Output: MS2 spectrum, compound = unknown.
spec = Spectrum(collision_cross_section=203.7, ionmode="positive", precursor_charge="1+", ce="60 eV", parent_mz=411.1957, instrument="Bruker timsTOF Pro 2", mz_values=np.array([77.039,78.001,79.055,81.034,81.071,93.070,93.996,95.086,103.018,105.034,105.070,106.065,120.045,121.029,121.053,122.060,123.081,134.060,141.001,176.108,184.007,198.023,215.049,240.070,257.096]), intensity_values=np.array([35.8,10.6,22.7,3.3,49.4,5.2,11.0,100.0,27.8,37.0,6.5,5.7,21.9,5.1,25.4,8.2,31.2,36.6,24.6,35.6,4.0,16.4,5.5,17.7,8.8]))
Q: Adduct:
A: [M+H]+
Q: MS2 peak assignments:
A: 176.108 C11H14NO+; 134.060 C8H8NO+; 123.081 C8H11O+; 105.034 C7H5O+; 103.018 C7H3O+; 95.086 C7H11+; 81.071 C6H9+; 77.039 C6H5+
Q: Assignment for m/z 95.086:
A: C7H11+
Q: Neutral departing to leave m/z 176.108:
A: C9H17NO4S
Q: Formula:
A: C20H30N2O5S
Q: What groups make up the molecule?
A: ester, amide, methoxy, sulfonamide, benzene ring
Q: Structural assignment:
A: C(C)(C)N(C)S(=O)(=O)c1ccc(C(=O)NC2(CC(=O)OC)CCCCC2)cc1
